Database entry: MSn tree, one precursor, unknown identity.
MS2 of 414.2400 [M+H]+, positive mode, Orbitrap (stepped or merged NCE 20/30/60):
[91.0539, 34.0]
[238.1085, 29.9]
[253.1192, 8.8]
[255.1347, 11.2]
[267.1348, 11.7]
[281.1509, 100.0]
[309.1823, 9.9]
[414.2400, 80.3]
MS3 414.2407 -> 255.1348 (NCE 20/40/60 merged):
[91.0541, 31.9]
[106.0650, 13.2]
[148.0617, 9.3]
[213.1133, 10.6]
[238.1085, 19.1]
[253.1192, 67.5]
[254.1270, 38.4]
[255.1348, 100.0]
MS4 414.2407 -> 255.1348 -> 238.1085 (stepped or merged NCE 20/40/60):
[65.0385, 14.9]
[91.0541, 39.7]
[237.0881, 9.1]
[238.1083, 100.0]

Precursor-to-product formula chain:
C24H28N7+ -(C11H13N)-> C13H15N6+ -(H3N)-> C13H12N5+
Formula	C24H27N7
Smiles	Cc1ccc(Nc2nc(N3CCN(Cc4ccccc4)CC3)nc3c2cnn3C)cc1
